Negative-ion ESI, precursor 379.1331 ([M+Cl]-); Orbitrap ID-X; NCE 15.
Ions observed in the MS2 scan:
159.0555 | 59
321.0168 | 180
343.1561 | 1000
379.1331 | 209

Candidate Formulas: C21H20N4O (0.0 ppm), C13H21F5N4O (+0.4 ppm), C16H20F4N4 (+3.7 ppm); 27 CHNOPSFCl formulas within 5 ppm
Formula: C21H20N4O
Precursor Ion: C21H20ClN4O-
Fragments: 343.1561 C21H19N4O-
Groups: amide, benzene ring, indole, pyrazole
Smiles: Cn1nccc1-c1ccc(CCNC(=O)c2cc3ccccc3[nH]2)cc1
